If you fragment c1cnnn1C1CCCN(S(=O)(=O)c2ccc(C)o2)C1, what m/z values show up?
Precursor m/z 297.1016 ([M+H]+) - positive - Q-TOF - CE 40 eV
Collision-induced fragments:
large: 97.029, 144.996
medium: 81.034
small: 69.034, 83.073, 84.082, 136.113, 174.023
Ion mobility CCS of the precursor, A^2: 166.7
